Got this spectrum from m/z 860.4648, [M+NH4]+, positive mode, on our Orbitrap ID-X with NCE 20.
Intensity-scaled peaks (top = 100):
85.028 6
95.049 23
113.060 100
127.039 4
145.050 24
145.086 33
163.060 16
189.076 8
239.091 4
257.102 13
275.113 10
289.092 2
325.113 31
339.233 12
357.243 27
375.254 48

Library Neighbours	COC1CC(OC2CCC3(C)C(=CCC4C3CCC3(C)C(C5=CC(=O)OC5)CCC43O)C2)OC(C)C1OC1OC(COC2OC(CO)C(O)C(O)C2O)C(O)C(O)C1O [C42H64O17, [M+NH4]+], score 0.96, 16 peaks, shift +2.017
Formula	C42H66O17
Class	Steroids and steroid derivatives / Steroid lactones
Np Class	Terpenoids; Steroids
Smiles	COC1CC(OC2CCC3(C)C(CCC4C3CCC3(C)C(C5=CC(=O)OC5)CCC43O)C2)OC(C)C1OC1OC(COC2OC(CO)C(O)C(O)C2O)C(O)C(O)C1O
Name	Echujin
Reported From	Nerium oleander
